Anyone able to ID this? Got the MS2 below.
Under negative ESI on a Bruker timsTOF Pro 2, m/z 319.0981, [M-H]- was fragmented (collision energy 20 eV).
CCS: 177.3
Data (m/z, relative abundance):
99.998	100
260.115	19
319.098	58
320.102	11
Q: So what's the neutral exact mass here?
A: 320.1055
Q: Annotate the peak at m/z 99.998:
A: C2H2N3S-
Q: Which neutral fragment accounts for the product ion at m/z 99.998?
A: C11H13N3O2
Q: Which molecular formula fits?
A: C13H16N6O2S
Q: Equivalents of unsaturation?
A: 9
Q: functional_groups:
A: urea, pyridine, morpholine
Q: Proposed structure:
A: O=C(NCc1cccnc1N1CCOCC1)Nc1nncs1
Q: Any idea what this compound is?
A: 1-{[2-(morpholin-4-yl)pyridin-3-yl]methyl}-3-(1,3,4-thiadiazol-2-yl)urea
